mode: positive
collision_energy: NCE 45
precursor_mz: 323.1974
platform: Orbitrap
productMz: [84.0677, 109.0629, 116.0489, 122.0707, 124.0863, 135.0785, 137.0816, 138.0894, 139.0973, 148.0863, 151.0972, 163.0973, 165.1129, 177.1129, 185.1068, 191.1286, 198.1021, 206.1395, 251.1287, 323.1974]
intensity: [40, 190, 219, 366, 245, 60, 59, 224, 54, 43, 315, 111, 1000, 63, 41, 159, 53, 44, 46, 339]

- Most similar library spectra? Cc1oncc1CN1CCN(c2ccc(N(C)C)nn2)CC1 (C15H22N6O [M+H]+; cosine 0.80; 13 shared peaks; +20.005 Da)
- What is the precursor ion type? [M+H]+
- Possible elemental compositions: C18H22N6 (-1.5 ppm), C16H31ClO4 (-3.0 ppm), C15H28F2N2OS (+3.4 ppm), C15H31FN2S2 (-3.6 ppm); 11 CHNOPSFCl formulas within 5 ppm
- Which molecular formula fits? C18H22N6
- Identify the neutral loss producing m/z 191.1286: C8H8N2
- double_bond_equivalents: 11
- Candidate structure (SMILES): CN(C)c1ccc(N2CCN(Cc3ccc(C#N)cc3)CC2)nn1
